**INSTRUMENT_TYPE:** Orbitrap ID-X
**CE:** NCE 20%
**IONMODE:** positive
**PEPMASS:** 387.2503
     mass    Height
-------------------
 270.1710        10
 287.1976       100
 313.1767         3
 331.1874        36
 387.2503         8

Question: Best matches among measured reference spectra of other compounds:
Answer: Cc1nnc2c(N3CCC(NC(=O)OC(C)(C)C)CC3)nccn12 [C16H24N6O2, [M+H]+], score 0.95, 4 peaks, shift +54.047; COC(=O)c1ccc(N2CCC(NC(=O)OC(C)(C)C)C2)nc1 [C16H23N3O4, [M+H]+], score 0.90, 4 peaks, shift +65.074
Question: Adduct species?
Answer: [M+H]+
Question: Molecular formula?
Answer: C20H30N6O2
Question: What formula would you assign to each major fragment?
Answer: 331.1874 C16H23N6O2+; 287.1976 C15H23N6+; 270.1710 C15H20N5+
Question: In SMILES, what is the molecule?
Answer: c1(C)c(C)c(C)nn1-c1nccnc1N1CCC(NC(=O)OC(C)(C)C)CC1
